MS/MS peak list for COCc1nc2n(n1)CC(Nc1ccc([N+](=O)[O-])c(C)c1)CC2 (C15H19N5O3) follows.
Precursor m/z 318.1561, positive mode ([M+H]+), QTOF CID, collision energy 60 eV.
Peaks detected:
* 90.047|20 "C7H6+"
* 91.054|18 "C7H7+"
* 95.061|23 "C5H7N2+"
* 118.066|19 "C8H8N+"
* 119.074|43 "C8H9N+"
* 122.072|18 "C6H8N3+"
* 123.080|17
* 130.066|54 "C9H8N+"
* 134.072|17 "C7H8N3+"
* 143.070|39
* 144.080|100 "C10H10N+"
* 239.129|52 "C14H15N4+"
